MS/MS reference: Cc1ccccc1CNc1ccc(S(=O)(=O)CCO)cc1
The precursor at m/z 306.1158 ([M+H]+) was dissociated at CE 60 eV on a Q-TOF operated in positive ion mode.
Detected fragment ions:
Ion m/z,I(rel)
180.081,1.00
104.063,0.65
105.071,0.60
181.089,0.56
165.071,0.54
102.034,0.49
182.098,0.49
78.046,0.48
106.066,0.45
93.058,0.43
130.030,0.40
103.054,0.39
178.079,0.37
152.063,0.31
104.050,0.29
77.039,0.28
CCS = 174.6
